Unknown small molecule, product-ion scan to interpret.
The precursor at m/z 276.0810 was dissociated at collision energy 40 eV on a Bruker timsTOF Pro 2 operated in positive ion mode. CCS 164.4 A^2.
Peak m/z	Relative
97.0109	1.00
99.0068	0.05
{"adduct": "[M+H]+", "formula": "C13H13N3O2S", "groups": "furan; thiophene", "smiles": "Cc1cc(-c2nnc(NCc3ccsc3)o2)c(C)o1", "name": "5-(2,5-dimethylfuran-3-yl)-N-[(thiophen-3-yl)methyl]-1,3,4-oxadiazol-2-amine"}
